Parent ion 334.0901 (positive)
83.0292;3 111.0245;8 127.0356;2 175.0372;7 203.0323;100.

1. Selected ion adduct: [M+H]+
2. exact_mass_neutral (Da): 333.0824
3. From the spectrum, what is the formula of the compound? C14H14F3NO5
4. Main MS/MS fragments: 203.0323 C9H6F3O2+; 175.0372 C8H6F3O+
5. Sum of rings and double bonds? 7
6. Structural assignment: O=C(O)C1CN(C(=O)c2ccc(OCC(F)(F)F)cc2)CCO1
7. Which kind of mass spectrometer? Bruker timsTOF Pro 2
8. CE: 40 eV
9. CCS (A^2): 171.2
